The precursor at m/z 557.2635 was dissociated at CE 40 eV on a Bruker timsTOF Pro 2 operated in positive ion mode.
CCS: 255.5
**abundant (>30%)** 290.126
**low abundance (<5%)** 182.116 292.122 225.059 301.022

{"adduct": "[2M+Na]+", "neutral_mass": "267.1372", "formula": "C16H17N3O"}
